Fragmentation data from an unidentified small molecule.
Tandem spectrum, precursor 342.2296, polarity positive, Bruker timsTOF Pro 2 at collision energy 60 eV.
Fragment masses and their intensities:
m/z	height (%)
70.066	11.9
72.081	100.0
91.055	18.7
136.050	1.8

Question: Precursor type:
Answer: [M+H]+
Question: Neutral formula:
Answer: C19H27N5O
Question: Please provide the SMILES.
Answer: CN(C)CCn1ccc(NC(=O)NCC2CC(c3ccccc3)C2)n1
